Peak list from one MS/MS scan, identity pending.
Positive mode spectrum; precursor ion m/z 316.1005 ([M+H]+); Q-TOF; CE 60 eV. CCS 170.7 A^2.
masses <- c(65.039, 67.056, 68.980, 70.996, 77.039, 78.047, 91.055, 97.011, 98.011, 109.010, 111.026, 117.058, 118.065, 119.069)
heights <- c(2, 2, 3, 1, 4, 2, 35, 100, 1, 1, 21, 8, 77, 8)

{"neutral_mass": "315.0929", "diagnostic_ions": "91.055 = benzyl/tropylium; 77.039 = phenyl", "formula": "C17H17NO3S", "rdbe": "10", "smiles": "COC(=O)C1CN(C(=O)CCc2ccsc2)c2ccccc21", "name": "methyl 1-[3-(thiophen-3-yl)propanoyl]-2,3-dihydro-1H-indole-3-carboxylate"}
